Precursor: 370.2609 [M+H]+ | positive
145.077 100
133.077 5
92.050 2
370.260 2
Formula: C21H31N5O
Fragments: 145.077 C9H9N2+; 133.077 C8H9N2+
Smiles: Cc1ccn2c(CN3CCC(NC(=O)NC4CCCCC4)CC3)cnc2c1
Instrument: Bruker timsTOF Pro 2
Collision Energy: 20/40/60 eV combined
Ccs: 203.0
